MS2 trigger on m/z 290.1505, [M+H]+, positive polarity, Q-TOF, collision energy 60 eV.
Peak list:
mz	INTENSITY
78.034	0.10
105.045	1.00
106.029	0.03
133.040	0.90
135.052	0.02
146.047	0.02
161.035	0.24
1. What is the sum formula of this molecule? C15H19N3O3
2. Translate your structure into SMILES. CCOc1nc2ccc(C(=O)NCC3CCCO3)cc2[nH]1
